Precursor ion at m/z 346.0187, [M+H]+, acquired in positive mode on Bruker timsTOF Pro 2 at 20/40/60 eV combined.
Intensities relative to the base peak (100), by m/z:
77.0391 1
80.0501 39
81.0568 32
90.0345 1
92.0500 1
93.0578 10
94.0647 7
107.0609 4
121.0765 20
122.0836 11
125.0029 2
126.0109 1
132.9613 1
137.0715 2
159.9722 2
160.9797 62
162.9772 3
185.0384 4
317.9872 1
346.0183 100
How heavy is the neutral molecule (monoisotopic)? 345.0106. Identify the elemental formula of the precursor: C13H14Cl2N3O2S+. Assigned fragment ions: 185.0384 C7H9N2O2S+; 122.0836 C7H10N2+; 121.0765 C7H9N2+; 107.0609 C6H7N2+; 93.0578 C6H7N+. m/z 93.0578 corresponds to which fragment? C6H7N+. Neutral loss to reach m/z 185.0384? C6H5Cl2N. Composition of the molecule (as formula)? C13H13Cl2N3O2S. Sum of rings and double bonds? 8. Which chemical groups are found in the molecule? aniline nitrogen; sulfonamide; benzene ring; pyrazole; aryl chloride. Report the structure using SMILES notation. Cn1nc(C2CC2)cc1S(=O)(=O)Nc1c(Cl)cccc1Cl. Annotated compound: 3-cyclopropyl-N-(2,6-dichlorophenyl)-1-methyl-1H-pyrazole-5-sulfonamide.
